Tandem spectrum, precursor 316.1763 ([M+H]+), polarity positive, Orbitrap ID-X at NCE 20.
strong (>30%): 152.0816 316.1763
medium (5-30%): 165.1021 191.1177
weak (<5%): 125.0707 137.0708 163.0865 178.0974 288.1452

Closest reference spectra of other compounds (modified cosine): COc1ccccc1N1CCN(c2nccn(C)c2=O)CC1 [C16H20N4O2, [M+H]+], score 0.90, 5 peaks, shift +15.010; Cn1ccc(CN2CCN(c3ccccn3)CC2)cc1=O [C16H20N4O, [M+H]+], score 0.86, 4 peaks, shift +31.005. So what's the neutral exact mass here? 315.1695. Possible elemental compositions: C16H29NOS2 (-0.1 ppm), C16H21N5O2 (-1.6 ppm), C11H24F3N5S (-4.5 ppm), C10H27Cl2N7 (-4.7 ppm); 12 CHNOPSFCl formulas within 5 ppm. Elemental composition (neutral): C16H21N5O2. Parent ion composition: C16H22N5O2+. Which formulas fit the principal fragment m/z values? 288.1452 C14H18N5O2+; 191.1177 C11H15N2O+; 165.1021 C9H13N2O+; 152.0816 C7H10N3O+; 137.0708 C7H9N2O+. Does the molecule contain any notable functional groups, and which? methoxy, pyridine, piperazine, pyrimidine. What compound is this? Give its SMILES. CCOc1cccc(N2CCN(c3nccc(OC)n3)CC2)n1.
